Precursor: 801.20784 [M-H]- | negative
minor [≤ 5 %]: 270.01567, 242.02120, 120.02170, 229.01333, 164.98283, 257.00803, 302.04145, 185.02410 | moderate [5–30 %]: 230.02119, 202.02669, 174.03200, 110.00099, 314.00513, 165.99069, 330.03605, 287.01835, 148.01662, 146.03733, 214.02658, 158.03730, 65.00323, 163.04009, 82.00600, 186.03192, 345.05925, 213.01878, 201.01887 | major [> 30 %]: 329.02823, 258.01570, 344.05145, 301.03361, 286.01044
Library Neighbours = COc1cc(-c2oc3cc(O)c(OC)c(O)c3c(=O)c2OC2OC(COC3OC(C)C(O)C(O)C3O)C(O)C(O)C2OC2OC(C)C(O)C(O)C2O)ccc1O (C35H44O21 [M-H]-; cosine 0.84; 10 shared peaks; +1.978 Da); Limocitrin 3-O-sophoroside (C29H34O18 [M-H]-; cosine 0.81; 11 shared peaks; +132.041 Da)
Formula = C34H42O22
Np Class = Shikimates and Phenylpropanoids / Flavonoids
Name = 3-O-[b-D-Apiofuranosyl-(1-2)-[b-D-glucopyranosyl-(
Smiles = C1(OC2C(Oc3c(-c4ccc(O)c(OC)c4)oc4cc(O)c(OC)c(O)c4c3=O)OC(COC3OC(CO)C(O)C(O)C3O)C(O)C2O)OCC(O)(CO)C1O
Instrument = Orbitrap ID-X, MSn scans merged into one pseudo-MS2
Collision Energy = stepped or merged NCE 20/40/45/60
